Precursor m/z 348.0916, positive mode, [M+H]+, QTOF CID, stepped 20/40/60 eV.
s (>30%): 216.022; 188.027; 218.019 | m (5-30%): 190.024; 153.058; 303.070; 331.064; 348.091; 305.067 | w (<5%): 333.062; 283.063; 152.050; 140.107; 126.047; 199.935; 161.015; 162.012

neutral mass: 347.0837
precursor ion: C17H16ClFN3O2+
fragments: 331.064 C17H13ClFN2O2+, 303.070 C16H13ClFN2O+
neutral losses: H3N (ammonia) to 331.064; CH3NO (formamide (or NH3 + CO)) to 303.070
formula: C17H15ClFN3O2
rdbe: 11
groups: amide, benzene ring, pyridine, pyrrolidine, aryl chloride
smiles: NC(=O)C1CC(F)CN1C(=O)c1cc(-c2ccccn2)ccc1Cl
